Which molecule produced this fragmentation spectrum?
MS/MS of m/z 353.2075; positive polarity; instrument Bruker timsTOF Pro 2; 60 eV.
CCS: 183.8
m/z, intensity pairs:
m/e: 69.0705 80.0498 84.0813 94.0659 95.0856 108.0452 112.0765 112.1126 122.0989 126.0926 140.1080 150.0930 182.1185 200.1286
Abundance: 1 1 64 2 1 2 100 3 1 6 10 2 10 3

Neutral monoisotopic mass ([M+H]+): 353.2075 - 1.0073 = 352.2002 Da
Elemental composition C18H28N2O5 (+1.1 ppm, RDBE 6), picked from 37 formulas within 10 ppm.
Going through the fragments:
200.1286 C10H18NO3+, loss of C8H11NO2
182.1185 C10H16NO2+, loss of C8H13NO3
140.1080 C8H14NO+, loss of C10H15NO4
126.0926 C7H12NO+, loss of C11H17NO4
112.0765 C6H10NO+, loss of C12H19NO4
84.0813 C5H10N+, loss of C13H19NO5; tetrahydropyridinium (piperidine type)
Fragment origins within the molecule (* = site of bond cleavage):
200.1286 *N1C(C)CCC2OC(C(=O)OC)CC21
140.1080 *C1CC2C(CCC(C)N2*)O1
126.0926 *C1CCCN(C(C)=O)C1
84.0813 *C1CCCN(*)C1
Solution: methyl 4-(1-acetylpiperidine-3-carbonyl)-5-methyl-octahydrofuro[3,2-b]pyridine-2-carboxylate (C18H28N2O5), SMILES C1(C(=O)N2C(C)CCC3OC(C(=O)OC)CC32)CCCN(C(C)=O)C1.
